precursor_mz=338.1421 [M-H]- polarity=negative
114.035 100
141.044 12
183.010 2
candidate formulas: C18H18FN5O (-0.5 ppm), C12H26ClN5O2S (-0.6 ppm), C10H20ClF2N9 (-1.3 ppm), C17H23ClFN3O (-5.9 ppm); 41 CHNOPSFCl formulas within 10 ppm
formula: C18H18FN5O
groups: amide; benzene ring; pyrazole; aryl fluoride
smiles: c1(-n2cccn2)ccc(C(=O)NC2CCCc3c2cnn3C)cc1F
instrument: Bruker timsTOF Pro 2
collision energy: 60 eV
ccs: 188.1
